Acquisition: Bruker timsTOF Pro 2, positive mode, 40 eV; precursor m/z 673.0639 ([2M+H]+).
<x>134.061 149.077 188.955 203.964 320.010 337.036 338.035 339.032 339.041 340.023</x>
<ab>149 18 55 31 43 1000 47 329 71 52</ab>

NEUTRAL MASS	336.0274
FORMULA	C15H14BrFN2O
